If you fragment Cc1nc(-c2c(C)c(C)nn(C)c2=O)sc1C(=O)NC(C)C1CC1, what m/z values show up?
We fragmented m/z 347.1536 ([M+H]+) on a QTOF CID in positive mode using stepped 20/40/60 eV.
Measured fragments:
peak_mz	INTENSITY
164.0828	0.23
207.0597	0.05
234.0708	0.08
236.0863	0.15
250.0664	0.03
262.0657	0.22
279.0922	0.69
347.1554	1.00
Collision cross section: 186.2
